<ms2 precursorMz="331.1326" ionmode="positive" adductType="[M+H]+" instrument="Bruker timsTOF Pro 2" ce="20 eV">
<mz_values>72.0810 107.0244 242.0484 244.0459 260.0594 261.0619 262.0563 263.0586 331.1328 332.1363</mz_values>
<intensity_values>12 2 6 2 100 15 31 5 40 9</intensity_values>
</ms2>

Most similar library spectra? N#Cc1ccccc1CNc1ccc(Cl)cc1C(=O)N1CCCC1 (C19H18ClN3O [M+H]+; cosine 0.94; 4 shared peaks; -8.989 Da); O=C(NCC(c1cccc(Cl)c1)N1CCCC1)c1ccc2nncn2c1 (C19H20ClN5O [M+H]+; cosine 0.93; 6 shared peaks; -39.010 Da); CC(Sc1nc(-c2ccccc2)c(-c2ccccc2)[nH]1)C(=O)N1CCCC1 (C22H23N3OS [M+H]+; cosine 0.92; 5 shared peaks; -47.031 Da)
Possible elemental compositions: C17H19ClN4O (+1.8 ppm), C10H16ClFN10 (+6.4 ppm), C10H15F5N6O (+7.8 ppm), C12H16F6N4 (-7.9 ppm), C17H24ClFOS (+9.9 ppm); 64 CHNOPSFCl formulas within 10 ppm
Anyone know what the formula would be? C17H19ClN4O
Elemental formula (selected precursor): C17H20ClN4O+
What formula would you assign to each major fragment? 260.0594 C13H11ClN3O+; 242.0484 C13H9ClN3+; 72.0810 C4H10N+
Write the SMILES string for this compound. O=C(NCC(c1ccccc1Cl)N1CCCC1)c1cnccn1
Any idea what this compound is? N-[2-(2-chlorophenyl)-2-(pyrrolidin-1-yl)ethyl]pyrazine-2-carboxamide
